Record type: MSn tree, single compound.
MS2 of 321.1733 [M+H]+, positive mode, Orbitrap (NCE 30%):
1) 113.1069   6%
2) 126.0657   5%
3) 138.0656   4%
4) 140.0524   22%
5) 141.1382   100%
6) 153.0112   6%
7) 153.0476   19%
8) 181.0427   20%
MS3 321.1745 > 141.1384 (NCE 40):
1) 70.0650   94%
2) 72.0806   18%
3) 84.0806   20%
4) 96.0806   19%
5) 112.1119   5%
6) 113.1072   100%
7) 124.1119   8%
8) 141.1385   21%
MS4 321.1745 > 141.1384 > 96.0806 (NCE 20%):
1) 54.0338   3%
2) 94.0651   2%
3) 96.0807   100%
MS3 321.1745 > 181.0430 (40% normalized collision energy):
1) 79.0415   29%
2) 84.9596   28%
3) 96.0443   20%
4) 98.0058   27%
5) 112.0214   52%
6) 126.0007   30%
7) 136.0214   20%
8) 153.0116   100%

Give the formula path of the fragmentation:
C16H25N4OS+ -(C8H8N2OS)-> C8H17N2+ -(C2H7N)-> C6H10N+
C16H25N4OS+ -(C8H16N2)-> C8H9N2OS+
Candidate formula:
C16H24N4OS
Structure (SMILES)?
Cc1nsc(NC2CC2)c1C(=O)N1CCC(N2CCCC2)C1
